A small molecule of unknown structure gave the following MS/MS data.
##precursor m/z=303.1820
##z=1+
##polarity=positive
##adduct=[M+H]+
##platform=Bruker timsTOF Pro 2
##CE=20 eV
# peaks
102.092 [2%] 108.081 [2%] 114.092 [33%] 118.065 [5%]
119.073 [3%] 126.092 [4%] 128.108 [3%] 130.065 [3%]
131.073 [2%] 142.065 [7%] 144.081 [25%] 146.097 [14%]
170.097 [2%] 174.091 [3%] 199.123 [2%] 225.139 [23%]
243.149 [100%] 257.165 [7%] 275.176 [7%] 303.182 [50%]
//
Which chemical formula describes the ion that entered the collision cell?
C16H23N4O2+
Main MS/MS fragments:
114.092 C6H12NO+
m/z 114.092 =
C6H12NO+
From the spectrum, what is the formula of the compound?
C16H22N4O2
Rings/DBs:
8
Groups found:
alcohol, methoxy, tertiary amine, benzene ring, piperidine
Tentative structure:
C1(O)CCN(Cc2cn(-c3ccccc3COC)nn2)CC1
